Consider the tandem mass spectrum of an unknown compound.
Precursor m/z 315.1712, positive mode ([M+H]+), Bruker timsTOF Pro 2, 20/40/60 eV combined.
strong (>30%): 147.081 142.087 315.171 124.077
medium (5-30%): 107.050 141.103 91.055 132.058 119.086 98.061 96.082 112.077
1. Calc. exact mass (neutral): 314.1630
2. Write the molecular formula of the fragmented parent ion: C18H23N2O3+
3. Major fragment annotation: 147.081 C10H11O+, 141.103 C7H13N2O+, 124.077 C7H10NO+, 107.050 C7H7O+, 91.055 C7H7+
4. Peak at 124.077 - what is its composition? C7H10NO+
5. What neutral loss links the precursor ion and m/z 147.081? C8H12N2O2
6. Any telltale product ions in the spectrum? 91.055 = benzyl/tropylium
7. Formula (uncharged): C18H22N2O3
8. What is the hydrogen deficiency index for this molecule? 9
9. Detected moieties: amide; lactam; phenol; benzene ring
10. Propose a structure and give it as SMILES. O=C(C1CCCc2c(O)cccc21)N1CC(N2CCCC2=O)C1
11. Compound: 1-[1-(5-hydroxy-1,2,3,4-tetrahydronaphthalene-1-carbonyl)azetidin-3-yl]pyrrolidin-2-one
